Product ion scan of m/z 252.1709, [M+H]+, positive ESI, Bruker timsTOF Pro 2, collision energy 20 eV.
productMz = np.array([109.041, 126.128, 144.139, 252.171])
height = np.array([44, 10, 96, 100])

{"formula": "C13H21N3O2", "fragments": "144.139 C8H18NO+, 126.128 C8H16N+, 109.041 C5H5N2O+", "rdbe": "5", "smiles": "C(=O)(c1cn[nH]c1C)N1CCC(CO)(C(C)C)C1"}
